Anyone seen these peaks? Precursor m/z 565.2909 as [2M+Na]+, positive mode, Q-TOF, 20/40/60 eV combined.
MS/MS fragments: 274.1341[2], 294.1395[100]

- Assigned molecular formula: C13H19F2N3O
- PRECURSOR_FORMULA: C26H38F4N6NaO2+
- How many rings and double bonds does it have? 5
